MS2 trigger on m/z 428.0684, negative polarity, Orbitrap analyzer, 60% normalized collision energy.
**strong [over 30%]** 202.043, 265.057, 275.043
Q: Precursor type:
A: [M-H]-
Q: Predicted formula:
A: C19H19N5OS3
Q: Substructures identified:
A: amide, thioether, benzene ring, thiophene, pyrimidine
Q: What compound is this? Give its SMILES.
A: CSc1nc(NNC(=S)NC(=O)c2ccccc2)c2c3c(sc2n1)CCCC3
